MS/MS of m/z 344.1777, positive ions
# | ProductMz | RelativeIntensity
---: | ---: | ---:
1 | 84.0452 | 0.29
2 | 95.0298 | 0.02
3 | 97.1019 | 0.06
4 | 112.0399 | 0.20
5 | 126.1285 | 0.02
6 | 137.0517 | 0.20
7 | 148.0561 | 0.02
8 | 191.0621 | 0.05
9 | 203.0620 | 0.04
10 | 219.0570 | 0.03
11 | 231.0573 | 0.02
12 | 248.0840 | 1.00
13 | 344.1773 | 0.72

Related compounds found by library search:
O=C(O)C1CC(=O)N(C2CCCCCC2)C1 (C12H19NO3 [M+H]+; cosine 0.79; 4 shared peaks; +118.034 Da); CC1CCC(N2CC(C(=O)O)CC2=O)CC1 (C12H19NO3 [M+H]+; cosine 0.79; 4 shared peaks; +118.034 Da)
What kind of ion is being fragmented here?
[M+H]+
Which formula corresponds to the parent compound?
C19H22FN3O2
Which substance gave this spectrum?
1-cycloheptyl-4-[3-(4-fluorophenyl)-1,2,4-oxadiazol-5-yl]pyrrolidin-2-one
What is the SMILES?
O=C1CC(c2nc(-c3ccc(F)cc3)no2)CN1C1CCCCCC1
Which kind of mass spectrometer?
Bruker timsTOF Pro 2
Collision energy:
20/40/60 eV combined
Collision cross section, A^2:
187.7
